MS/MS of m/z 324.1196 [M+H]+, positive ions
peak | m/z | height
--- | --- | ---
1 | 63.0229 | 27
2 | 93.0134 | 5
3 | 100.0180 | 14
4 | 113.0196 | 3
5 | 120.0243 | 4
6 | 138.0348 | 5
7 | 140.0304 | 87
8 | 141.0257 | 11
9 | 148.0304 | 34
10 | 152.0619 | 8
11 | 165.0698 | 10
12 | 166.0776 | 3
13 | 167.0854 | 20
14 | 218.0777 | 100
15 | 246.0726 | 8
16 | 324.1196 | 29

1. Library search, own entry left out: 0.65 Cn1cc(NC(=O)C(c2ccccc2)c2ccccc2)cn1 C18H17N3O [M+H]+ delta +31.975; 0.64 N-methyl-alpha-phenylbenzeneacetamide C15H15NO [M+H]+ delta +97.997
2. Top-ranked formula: C20H15F2NO
3. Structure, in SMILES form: O=C(Nc1c(F)cccc1F)C(c1ccccc1)c1ccccc1
4. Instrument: Orbitrap ID-X, MSn scans merged into one pseudo-MS2
5. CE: NCE 20/30/40/60 merged
